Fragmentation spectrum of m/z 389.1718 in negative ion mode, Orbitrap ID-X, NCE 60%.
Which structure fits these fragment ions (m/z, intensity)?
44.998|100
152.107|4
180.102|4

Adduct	[M+HCOO]-
Neutral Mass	344.1736
Candidate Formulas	C19H24N2O4 (0.0 ppm), C11H28N4O6S (+1.9 ppm), C13H25N6O3P (+3.0 ppm), C17H29O5P (-4.8 ppm); 26 CHNOPSFCl formulas within 5 ppm
Formula	C19H24N2O4
Fragments	180.102 C10H14NO2-; 152.107 C9H14NO-
Smiles	CC(NC(=O)C1CC(=O)N(c2ccc3c(c2)OCCO3)C1)C1CCC1
